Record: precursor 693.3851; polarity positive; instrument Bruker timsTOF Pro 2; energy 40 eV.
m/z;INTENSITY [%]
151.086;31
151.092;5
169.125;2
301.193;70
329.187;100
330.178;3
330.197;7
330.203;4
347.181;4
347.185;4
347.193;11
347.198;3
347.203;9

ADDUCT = [2M+H]+
FORMULA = C19H26N2O4
FRAGMENTS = 329.187 C19H25N2O3+, 301.193 C18H25N2O2+, 151.086 C8H11N2O+
GROUPS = carboxylic acid; amide; benzene ring
SMILES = CC(=O)Nc1ccc(NC(=O)C(C)(CC(=O)O)C2CCCCC2)cc1
NAME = 3-cyclohexyl-3-[(4-acetamidophenyl)carbamoyl]-3-methylpropanoic acid
